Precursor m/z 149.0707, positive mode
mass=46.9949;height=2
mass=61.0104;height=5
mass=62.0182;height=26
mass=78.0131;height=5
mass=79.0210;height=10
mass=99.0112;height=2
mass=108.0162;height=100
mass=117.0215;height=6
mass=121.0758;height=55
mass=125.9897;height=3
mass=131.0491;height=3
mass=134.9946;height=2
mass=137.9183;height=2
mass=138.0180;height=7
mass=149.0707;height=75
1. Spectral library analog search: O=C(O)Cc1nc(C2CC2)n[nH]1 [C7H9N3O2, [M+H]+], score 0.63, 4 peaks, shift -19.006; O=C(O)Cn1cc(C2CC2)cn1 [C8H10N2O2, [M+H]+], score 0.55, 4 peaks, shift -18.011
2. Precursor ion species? [M+H-H2O]+
3. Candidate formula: C8H10N2O2
4. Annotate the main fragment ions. 121.0758 C7H9N2+
5. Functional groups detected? carboxylic acid, pyrimidine
6. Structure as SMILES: c1cc(CCC(=O)O)nc(C)n1
7. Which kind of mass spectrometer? Orbitrap ID-X
8. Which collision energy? NCE 20
